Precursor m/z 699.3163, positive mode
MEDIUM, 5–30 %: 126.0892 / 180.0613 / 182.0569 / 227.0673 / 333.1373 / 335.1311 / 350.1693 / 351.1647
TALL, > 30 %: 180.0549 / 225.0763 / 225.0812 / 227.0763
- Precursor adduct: [2M+H]+
- Neutral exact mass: 349.1557
- Write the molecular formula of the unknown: C18H24ClN3O2
- Identify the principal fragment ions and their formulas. 333.1373 C18H22ClN2O2+
- Functional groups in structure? amide, lactam, primary amine, benzene ring, aryl chloride
- Compound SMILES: NC1CCCC(C(=O)NC2CCCN(c3ccccc3Cl)C2=O)C1
- So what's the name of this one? 3-amino-N-[1-(2-chlorophenyl)-2-oxopiperidin-3-yl]cyclohexane-1-carboxamide
- Instrument: Bruker timsTOF Pro 2
- Energy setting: 60 eV
- CCS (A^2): 249.7
